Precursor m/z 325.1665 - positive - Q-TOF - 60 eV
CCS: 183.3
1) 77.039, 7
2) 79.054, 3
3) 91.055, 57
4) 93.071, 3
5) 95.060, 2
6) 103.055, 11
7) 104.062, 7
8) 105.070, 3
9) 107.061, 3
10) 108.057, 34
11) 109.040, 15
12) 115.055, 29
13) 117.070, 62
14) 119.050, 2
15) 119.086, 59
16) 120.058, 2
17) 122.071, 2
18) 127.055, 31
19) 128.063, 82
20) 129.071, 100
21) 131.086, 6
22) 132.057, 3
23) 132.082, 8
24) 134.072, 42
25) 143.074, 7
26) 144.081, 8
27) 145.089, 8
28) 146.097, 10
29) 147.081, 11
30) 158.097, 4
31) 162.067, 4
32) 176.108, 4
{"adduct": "[M+H]+", "candidate_formulas": "C18H20N4O2 (+1.8 ppm), C18H28OS2 (+3.3 ppm), C10H25ClN8S (-5.9 ppm); 33 CHNOPSFCl formulas within 10 ppm", "formula": "C18H20N4O2", "diagnostic_ions": "91.055 = benzyl/tropylium", "groups": "alcohol; tertiary amine; benzene ring; pyrazole", "smiles": "n1cc(-c2cc(CN3CCc4ccccc4C3CO)on2)cn1C"}
